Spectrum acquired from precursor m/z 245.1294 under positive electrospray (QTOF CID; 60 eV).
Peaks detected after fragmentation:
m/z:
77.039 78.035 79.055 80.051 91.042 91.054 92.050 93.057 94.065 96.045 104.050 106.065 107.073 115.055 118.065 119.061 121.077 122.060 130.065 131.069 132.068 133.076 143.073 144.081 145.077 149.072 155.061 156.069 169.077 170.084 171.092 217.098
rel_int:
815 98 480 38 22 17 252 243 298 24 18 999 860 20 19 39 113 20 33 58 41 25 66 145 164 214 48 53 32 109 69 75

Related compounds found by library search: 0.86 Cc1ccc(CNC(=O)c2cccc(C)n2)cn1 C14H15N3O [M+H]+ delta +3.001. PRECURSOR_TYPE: [M+H]+. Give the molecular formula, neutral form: C14H16N2O2. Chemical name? 6-[(5-methylpyridin-3-yl)methyl]-6-azaspiro[3.4]octane-5,7-dione. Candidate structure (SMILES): c1(C)cncc(CN2C(=O)CC3(CCC3)C2=O)c1.
